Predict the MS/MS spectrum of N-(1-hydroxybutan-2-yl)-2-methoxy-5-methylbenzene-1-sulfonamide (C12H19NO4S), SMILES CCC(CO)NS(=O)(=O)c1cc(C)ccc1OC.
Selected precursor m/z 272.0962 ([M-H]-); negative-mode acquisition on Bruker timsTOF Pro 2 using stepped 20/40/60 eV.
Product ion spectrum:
M/Z,height,assignment
63.962,6,O2S-
77.965,4,NO2S-
78.973,4,HNO2S-
107.049,3,C7H7O-
121.053,28,
122.037,14,
155.016,4,C7H7O2S-
185.026,7,
200.039,61,C8H10NO3S-
240.070,36,C11H14NO3S-
270.080,7,
272.096,100,C12H18NO4S-
CCS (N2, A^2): 160.2
